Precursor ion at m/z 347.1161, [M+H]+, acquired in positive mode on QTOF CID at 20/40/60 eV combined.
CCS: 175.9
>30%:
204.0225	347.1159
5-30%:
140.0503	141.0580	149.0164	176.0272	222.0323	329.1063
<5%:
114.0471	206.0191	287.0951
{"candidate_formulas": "C18H19ClN2O3 (+1.2 ppm), C15H23Cl2F3O (+2.9 ppm), C14H17F3N4OS (+3.8 ppm), C11H18N6O5S (+8.3 ppm), C13H15N8O2P (+9.4 ppm); 90 CHNOPSFCl formulas within 10 ppm", "formula": "C18H19ClN2O3", "fragments": "204.0225 C11H7ClNO+, 176.0272 C10H7ClN+, 141.0580 C10H7N+", "smiles": "c12ccc(C)nc1c(C(=O)N1CCCCC1CC(=O)O)cc(Cl)c2", "name": "2-[1-(6-chloro-2-methylquinoline-8-carbonyl)piperidin-2-yl]acetic acid"}
